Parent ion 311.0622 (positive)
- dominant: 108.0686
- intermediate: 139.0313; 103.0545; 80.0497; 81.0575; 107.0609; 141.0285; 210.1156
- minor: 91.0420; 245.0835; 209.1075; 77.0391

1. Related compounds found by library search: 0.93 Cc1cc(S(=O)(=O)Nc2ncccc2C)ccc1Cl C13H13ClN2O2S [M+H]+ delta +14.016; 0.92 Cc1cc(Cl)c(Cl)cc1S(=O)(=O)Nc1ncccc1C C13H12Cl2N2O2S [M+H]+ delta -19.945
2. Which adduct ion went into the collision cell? [M+H]+
3. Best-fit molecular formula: C14H15ClN2O2S
4. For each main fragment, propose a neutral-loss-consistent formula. 139.0313 C8H8Cl+, 108.0686 C6H8N2+, 103.0545 C8H7+
5. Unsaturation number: 8
6. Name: 4-chloro-2,5-dimethyl-N-(3-methylpyridin-2-yl)benzene-1-sulfonamide
7. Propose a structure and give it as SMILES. Cc1cc(S(=O)(=O)Nc2ncccc2C)c(C)cc1Cl
8. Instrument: Bruker timsTOF Pro 2
9. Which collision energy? 40 eV
10. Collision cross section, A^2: 168.4
